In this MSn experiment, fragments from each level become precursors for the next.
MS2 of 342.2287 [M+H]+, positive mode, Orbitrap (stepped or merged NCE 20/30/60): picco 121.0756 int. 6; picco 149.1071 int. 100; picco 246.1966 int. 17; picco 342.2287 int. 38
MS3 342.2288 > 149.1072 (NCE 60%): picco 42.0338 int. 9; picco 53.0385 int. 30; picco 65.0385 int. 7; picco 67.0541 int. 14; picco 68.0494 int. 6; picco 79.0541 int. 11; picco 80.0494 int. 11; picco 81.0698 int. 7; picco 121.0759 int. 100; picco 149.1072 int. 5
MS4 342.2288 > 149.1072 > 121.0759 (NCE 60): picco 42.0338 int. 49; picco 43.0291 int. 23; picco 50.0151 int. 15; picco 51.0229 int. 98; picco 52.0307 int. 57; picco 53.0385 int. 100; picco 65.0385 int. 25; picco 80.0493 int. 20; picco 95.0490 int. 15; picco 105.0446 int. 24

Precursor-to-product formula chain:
C19H28N5O+ -(C10H15N3O)-> C9H13N2+ -(C2H4)-> C7H9N2+
1. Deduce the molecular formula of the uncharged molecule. C19H27N5O
2. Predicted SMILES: Cn1nc2c(c1CN1CCC(COc3cnccn3)CC1)CCCC2
